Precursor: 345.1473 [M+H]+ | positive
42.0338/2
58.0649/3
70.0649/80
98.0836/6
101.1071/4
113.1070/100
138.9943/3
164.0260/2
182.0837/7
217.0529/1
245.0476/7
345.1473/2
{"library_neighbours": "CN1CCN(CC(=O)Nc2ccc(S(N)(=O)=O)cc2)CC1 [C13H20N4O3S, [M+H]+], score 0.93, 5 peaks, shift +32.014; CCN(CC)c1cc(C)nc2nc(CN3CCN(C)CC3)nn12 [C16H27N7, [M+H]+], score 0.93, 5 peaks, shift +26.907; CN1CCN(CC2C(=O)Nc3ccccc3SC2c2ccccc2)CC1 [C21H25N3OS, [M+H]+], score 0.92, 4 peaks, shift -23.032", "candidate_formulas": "C18H21ClN4O (-1.1 ppm), C11H20F4N6S (-1.8 ppm), C11H18ClFN10 (+3.4 ppm); 35 CHNOPSFCl formulas within 5 ppm", "formula": "C18H21ClN4O", "groups": "tertiary amine; nitrile; benzene ring; piperazine; aryl chloride", "smiles": "CN1CCN(CC(C#N)Cc2cc(-c3ccccc3Cl)on2)CC1", "instrument": "Orbitrap ID-X", "collision_energy": "45% (normalized)"}
